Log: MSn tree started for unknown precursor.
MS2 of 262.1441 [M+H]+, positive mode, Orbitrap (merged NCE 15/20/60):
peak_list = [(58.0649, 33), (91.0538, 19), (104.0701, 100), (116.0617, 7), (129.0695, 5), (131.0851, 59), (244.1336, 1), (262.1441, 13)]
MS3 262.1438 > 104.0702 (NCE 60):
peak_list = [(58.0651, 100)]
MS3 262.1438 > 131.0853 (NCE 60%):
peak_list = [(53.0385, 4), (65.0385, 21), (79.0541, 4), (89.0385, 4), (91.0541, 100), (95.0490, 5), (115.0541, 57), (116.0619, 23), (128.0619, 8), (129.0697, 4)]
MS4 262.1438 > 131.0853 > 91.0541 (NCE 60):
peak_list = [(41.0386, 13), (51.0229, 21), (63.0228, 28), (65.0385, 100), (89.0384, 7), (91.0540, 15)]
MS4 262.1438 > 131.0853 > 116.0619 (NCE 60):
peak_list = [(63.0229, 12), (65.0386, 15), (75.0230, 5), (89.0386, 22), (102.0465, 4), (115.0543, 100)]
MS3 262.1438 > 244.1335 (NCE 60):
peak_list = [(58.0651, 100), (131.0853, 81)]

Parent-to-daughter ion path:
C15H20NO3+ -(C11H10O)-> C4H10NO2+
C15H20NO3+ -(C5H9NO3)-> C10H11+ -(C3H4)-> C7H7+
C15H20NO3+ -(C5H9NO3)-> C10H11+ -(CH3)-> C9H8+
C15H20NO3+ -(H2O)-> C15H18NO2+
FORMULA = C15H19NO3
SMILES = CCN(CC(=O)O)C(=O)Cc1ccc2c(c1)CCC2
